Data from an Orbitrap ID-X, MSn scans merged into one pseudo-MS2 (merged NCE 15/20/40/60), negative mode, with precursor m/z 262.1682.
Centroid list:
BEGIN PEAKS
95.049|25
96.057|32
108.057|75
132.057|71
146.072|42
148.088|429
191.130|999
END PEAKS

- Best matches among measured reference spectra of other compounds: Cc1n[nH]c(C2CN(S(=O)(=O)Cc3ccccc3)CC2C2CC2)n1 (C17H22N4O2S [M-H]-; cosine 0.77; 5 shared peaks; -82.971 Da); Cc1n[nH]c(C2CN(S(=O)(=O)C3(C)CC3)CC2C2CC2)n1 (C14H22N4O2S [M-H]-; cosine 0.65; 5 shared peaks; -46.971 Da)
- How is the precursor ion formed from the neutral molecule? [M-H]-
- Determine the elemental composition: C13H21N5O
- What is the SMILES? N1(C(=O)NCC)CC(c2n[nH]c(C)n2)C(C2CC2)C1
